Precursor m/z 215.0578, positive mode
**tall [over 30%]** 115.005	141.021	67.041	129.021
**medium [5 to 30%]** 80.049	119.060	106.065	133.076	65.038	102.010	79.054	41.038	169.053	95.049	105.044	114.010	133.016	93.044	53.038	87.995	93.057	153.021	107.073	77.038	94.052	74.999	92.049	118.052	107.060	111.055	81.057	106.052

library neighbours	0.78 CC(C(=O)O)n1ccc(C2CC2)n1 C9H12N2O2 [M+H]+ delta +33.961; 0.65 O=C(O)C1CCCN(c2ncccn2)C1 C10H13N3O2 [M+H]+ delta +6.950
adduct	[M+H]+
formula	C9H11ClN2O2
smiles	CC(C(=O)O)n1cc(Cl)c(C2CC2)n1
instrument	Orbitrap ID-X
collision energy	NCE 60%
